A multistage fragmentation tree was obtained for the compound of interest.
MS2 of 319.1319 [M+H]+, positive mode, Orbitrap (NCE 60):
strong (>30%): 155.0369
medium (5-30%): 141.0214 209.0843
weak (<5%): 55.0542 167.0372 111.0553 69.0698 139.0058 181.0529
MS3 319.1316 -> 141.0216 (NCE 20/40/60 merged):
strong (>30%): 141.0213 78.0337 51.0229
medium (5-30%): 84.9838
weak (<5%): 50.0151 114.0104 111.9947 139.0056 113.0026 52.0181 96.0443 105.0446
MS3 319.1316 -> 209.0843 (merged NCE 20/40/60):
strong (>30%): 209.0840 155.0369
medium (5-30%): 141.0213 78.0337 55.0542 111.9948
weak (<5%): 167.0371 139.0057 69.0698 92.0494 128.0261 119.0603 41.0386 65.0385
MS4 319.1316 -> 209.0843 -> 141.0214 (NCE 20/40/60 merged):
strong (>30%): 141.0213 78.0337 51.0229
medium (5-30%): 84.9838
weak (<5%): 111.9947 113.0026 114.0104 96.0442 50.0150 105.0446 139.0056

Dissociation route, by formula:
C16H20ClN4O+ -(C10H14N2O)-> C6H6ClN2+
C16H20ClN4O+ -(C5H6N2O)-> C11H14ClN2+ -(C5H8)-> C6H6ClN2+
FORMULA: C16H19ClN4O
SMILES: Cc1cnc(OCC2CCCN(c3ccncc3Cl)C2)nc1
